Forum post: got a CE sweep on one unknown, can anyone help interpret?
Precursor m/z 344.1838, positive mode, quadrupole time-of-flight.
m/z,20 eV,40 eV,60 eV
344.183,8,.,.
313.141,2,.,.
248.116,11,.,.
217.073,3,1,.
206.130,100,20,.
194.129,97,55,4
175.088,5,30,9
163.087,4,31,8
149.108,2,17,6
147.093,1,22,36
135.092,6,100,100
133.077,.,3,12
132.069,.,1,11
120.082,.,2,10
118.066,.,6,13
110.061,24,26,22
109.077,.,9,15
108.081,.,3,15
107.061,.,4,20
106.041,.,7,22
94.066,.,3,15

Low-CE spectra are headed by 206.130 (C11H16N3O+); high-CE spectra are headed by 135.092 (C8H11N2+).
Question: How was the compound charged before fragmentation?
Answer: [M+H]+
Question: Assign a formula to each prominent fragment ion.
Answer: 248.116 C11H14N5O2+; 206.130 C11H16N3O+; 194.129 C10H16N3O+; 175.088 C10H11N2O+; 163.087 C9H11N2O+; 149.108 C9H13N2+; 147.093 C9H11N2+; 135.092 C8H11N2+
Question: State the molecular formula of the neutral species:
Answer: C16H21N7O2
Question: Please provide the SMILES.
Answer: Cc1c(C2C(CNc3cncc(C(N)=O)n3)CC(=O)N2C)cnn1C
